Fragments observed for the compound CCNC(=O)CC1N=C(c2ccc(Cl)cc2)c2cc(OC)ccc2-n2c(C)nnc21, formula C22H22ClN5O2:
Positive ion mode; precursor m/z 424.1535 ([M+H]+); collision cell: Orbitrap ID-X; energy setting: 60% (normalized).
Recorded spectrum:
(109.0501 28%); (137.0145 20%); (201.0890 14%); (235.0864 11%); (242.0600 22%); (252.0443 10%); (268.0522 22%); (269.0474 63%); (270.0671 34%); (275.1054 12%);
(285.0787 55%); (295.0727 47%); (296.0580 10%); (302.1159 31%); (310.0740 58%); (311.0818 35%); (323.0673 13%); (337.0849 100%); (338.0922 14%)
